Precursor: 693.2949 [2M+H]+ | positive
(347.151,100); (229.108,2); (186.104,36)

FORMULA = C20H18N4O2
NAME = N-[2-(4-methyl-5-phenyl-4H-1,2,4-triazol-3-yl)ethyl]-1-benzofuran-2-carboxamide
SMILES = Cn1c(CCNC(=O)c2cc3ccccc3o2)nnc1-c1ccccc1
INSTRUMENT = Bruker timsTOF Pro 2
COLLISION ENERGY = 20/40/60 eV combined
CCS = 253.5
